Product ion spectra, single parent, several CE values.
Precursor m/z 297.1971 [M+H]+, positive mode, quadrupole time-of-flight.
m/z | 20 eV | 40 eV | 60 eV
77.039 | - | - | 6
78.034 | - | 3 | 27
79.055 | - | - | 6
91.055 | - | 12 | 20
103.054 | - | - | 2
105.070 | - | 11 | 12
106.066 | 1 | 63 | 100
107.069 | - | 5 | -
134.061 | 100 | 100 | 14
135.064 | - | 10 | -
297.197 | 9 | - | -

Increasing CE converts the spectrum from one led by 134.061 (C8H8NO+) to one led by 106.066 (C7H8N+).
MS2 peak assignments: 134.061 C8H8NO+, 106.066 C7H8N+, 105.070 C8H9+, 91.055 C7H7+, 78.034 C5H4N+. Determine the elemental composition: C19H24N2O. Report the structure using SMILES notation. CC(NC(=O)CCc1ccccn1)C(C)(C)c1ccccc1.
